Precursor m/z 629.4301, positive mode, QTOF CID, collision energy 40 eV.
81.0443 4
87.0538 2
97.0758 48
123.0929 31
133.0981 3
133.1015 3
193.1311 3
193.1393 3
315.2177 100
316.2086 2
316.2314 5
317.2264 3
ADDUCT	[2M+H]+
FORMULA	C18H26N4O
SMILES	Cc1cc(C)cc(C(C)NC(=O)NC(C)c2cn(C)nc2C)c1
